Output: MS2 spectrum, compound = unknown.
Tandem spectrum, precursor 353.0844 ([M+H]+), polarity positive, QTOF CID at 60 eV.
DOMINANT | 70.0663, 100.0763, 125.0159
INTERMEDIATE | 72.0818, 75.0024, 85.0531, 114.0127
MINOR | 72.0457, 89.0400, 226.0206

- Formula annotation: C15H17ClN4O2S
- Can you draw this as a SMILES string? CN1CCOC(C(=O)Nc2nnc(Cc3ccc(Cl)cc3)s2)C1
- Identify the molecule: N-{5-[(4-chlorophenyl)methyl]-1,3,4-thiadiazol-2-yl}-4-methylmorpholine-2-carboxamide
